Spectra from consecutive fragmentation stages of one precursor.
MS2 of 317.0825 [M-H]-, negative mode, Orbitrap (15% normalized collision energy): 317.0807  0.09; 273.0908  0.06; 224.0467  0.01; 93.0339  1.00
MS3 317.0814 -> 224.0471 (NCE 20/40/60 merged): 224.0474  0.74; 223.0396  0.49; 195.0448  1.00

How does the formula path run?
C20H13O4- -(C6H5O)-> C14H8O3-
Q: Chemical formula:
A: C20H14O4
Q: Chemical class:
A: Organoheterocyclic compounds > Benzofurans > Benzofuranones
Q: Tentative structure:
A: O=C1OC(c2ccc(O)cc2)(c2ccc(O)cc2)c2ccccc21
Q: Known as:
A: phenolphthalein
